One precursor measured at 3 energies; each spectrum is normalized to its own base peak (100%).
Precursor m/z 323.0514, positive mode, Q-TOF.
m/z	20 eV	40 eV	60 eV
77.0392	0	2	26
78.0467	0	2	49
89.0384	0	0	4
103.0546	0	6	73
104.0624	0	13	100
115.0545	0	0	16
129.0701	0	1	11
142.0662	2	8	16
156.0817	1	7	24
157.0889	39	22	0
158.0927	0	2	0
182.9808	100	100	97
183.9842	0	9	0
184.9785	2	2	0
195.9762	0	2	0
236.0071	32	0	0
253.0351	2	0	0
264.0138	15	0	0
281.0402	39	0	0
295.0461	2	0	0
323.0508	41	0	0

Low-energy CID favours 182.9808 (C8H8Br+), whereas high-energy CID favours 104.0624 (C8H8+).
{"adduct": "[M+H]+", "formula": "C13H15BrN4O", "smiles": "CC(=O)NCc1cn(Cc2cccc(C)c2Br)nn1", "name": "N-({1-[(2-bromo-3-methylphenyl)methyl]-1H-1,2,3-triazol-4-yl}methyl)acetamide"}
